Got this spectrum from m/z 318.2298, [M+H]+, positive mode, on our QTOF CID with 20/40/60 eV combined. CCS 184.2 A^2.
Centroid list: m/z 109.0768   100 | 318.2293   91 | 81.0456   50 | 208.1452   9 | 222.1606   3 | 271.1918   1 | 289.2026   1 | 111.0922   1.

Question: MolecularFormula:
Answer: C17H27N5O
Question: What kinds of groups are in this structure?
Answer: alcohol; tertiary amine; pyrrolidine; pyrazole
Question: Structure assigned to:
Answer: [(3S,4R)-1-[(1-ethyl-1H-pyrazol-5-yl)methyl]-4-[1-(propan-2-yl)-1H-pyrazol-4-yl]pyrrolidin-3-yl]methanol
Question: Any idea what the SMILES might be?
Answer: CCn1nccc1CN1CC(CO)C(c2cnn(C(C)C)c2)C1
